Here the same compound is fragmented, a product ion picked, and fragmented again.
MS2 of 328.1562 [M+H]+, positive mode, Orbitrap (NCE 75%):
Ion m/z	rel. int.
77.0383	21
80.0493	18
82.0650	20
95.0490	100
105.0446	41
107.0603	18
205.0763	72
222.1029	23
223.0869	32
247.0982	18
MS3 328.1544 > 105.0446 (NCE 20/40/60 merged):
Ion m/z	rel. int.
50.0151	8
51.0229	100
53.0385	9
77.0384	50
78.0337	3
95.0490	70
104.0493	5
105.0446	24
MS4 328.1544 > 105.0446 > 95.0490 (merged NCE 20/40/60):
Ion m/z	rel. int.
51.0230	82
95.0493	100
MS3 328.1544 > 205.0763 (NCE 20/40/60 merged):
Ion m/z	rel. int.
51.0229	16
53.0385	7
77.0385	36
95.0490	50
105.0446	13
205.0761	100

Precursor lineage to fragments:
C20H18N5+ -(C14H13N3)-> C6H5N2+
C20H18N5+ -(C6H9N3)-> C14H9N2+
Q: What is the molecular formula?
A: C20H17N5
Q: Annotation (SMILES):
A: Cc1cc(C)nc(Nc2nc(-c3ccccc3)c3ccccc3n2)n1
